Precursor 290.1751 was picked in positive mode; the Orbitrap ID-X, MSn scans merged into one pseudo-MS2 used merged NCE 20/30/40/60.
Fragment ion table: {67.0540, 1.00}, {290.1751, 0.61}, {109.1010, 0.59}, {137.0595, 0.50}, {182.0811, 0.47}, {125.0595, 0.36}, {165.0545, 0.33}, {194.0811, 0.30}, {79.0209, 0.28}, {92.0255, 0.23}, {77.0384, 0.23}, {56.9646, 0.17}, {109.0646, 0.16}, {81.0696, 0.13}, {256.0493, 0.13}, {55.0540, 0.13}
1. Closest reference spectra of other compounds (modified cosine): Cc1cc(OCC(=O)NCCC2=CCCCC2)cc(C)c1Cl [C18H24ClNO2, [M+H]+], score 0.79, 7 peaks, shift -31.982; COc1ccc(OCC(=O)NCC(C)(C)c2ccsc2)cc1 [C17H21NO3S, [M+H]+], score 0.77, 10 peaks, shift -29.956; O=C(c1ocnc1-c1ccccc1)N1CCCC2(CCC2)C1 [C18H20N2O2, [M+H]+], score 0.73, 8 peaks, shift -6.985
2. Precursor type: [M+H-H2O]+
3. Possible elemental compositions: C17H25NO4 (+0.1 ppm), C15H27F2NOS (+0.8 ppm), C14H26FNO5 (-3.6 ppm), C10H22F5N5 (-3.7 ppm), C18H21N5 (-4.3 ppm); 9 CHNOPSFCl formulas within 5 ppm
4. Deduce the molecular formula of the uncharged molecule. C17H25NO4
5. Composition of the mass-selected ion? C17H24NO3+
6. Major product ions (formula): 182.0811 C9H12NO3+, 137.0595 C8H9O2+, 125.0595 C7H9O2+, 109.1010 C8H13+, 67.0540 C5H7+
7. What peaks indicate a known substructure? 77.0384 = phenyl
8. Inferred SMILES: COc1cccc(OCC(=O)NCC(O)C2CCCCC2)c1
